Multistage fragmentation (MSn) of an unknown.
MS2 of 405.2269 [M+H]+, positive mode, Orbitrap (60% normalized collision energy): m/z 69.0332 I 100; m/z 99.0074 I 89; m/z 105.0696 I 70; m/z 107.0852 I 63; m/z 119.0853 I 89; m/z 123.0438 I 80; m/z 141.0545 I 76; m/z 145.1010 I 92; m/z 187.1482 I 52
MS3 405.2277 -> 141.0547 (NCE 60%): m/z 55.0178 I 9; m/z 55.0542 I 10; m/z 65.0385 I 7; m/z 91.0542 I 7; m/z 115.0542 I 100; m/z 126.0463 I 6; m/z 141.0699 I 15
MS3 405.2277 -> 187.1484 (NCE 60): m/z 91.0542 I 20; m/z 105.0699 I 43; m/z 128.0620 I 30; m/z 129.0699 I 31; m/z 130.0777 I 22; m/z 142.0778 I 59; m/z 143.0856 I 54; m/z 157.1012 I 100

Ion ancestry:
C23H33O6+ -(C16H24O3)-> C7H9O3+
C23H33O6+ -(C9H14O6)-> C14H19+
Q: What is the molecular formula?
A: C23H32O6
Q: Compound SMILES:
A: CC(=O)OC1CC(=O)C2(C)C3CC4=C(OC(C)CC4=O)OC3(C)CCC2C1(C)C
